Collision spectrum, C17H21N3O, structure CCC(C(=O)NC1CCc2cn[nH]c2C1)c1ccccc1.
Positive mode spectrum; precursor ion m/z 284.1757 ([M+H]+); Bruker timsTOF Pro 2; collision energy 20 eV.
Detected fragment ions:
{119.086, 4} (C9H11+), {121.077, 100} (C7H9N2+), {138.104, 12} (C7H12N3+), {164.108, 5} (C10H14NO+), {284.176, 30} (C17H22N3O+)
